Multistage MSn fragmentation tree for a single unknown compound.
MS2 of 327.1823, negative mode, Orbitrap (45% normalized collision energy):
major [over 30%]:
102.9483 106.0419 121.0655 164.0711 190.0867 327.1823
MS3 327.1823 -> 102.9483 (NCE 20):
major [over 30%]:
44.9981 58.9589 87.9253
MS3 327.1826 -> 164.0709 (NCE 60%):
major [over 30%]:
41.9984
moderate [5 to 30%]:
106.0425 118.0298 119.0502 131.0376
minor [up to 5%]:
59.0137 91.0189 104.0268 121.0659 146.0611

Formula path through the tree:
C18H23N4O2- -(C9H13N3)-> C9H10NO2-
1. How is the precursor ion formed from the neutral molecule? [M-H]-
2. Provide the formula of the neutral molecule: C18H24N4O2
3. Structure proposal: CCc1ccc(O)c(C(=O)NC2CCN(c3nccn3C)CC2)c1
